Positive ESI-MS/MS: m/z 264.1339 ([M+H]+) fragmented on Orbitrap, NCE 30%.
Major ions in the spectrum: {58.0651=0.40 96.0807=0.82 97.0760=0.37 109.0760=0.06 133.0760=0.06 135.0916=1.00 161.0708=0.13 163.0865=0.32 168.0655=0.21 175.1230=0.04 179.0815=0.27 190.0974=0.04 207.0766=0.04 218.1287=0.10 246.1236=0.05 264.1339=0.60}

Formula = C13H17N3O3
Smiles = Cc1c(C2C(C(=O)O)CC(=O)N2C2CC2)cnn1C
